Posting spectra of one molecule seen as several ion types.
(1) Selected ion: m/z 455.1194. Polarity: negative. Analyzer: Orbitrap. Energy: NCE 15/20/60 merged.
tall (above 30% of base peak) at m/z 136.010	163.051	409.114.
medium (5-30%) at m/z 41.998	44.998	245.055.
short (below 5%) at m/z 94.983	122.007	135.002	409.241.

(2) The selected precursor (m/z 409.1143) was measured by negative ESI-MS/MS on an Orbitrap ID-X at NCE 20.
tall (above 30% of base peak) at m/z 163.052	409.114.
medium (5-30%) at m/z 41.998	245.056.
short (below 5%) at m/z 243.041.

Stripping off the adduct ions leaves 410.1212 from 455.1194 as [M+HCOO]-; 410.1216 from 409.1143 as [M-H]-.
formula	C21H19FN4O2S
fragments	from the [M-H]- precursor, 245.056 C13H10FN2S-, 163.052 C8H7N2O2-, 41.998 CNO-
smiles	s1c(C(=O)NCCc2ccc(=O)[nH]c2)cc2c(C)nn(Cc3ccc(F)cc3)c12
